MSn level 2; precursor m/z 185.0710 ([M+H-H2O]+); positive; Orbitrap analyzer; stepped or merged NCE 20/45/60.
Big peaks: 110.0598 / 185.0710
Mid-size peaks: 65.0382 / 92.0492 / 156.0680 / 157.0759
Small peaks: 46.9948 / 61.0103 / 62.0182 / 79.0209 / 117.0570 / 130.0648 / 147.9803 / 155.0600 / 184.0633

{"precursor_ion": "C11H9N2O+", "formula": "C11H10N2O2", "groups": "carboxylic acid; pyridine", "smiles": "c1ccc(C(=O)O)n1Cc1ccccn1"}
